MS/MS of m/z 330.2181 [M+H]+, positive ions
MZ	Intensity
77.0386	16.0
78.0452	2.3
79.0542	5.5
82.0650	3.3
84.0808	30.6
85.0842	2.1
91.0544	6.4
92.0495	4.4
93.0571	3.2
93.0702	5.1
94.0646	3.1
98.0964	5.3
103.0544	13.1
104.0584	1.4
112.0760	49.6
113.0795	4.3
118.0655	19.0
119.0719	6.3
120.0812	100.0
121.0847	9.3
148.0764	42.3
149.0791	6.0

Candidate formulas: C14H30F3N3S (-1.3 ppm), C19H27N3O2 (+1.5 ppm), C14H27F4N3O (+5.5 ppm), C12H24FN9O (+6.2 ppm), C14H25F2N7 (-9.5 ppm); 19 CHNOPSFCl formulas within 10 ppm
Molecular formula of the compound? C19H27N3O2
Which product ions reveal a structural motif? 84.0808 = tetrahydropyridinium (piperidine type), 77.0386 = phenyl
Detected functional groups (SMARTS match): amide; lactam; tertiary amine; benzene ring; pyrrolidine
Connectivity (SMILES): CN1C(=O)CCCC1C(=O)N(CCN1CCCC1)c1ccccc1
Substance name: 1-methyl-6-oxo-N-phenyl-N-[2-(pyrrolidin-1-yl)ethyl]piperidine-2-carboxamide
Instrument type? Bruker timsTOF Pro 2
Energy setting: 60 eV
Collision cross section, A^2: 180.0
